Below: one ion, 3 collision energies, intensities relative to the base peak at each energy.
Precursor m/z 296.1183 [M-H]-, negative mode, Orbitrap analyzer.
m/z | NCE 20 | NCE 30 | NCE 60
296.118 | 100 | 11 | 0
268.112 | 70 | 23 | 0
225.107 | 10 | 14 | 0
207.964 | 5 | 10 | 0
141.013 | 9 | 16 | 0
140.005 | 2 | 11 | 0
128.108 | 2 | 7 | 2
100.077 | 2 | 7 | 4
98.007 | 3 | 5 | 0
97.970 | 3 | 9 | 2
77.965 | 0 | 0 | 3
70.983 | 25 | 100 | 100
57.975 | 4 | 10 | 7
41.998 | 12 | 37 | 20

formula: C12H19N5O2S
smiles: c1nnsc1NC(=O)N1CCN(C(=O)C(C)(C)C)CC1
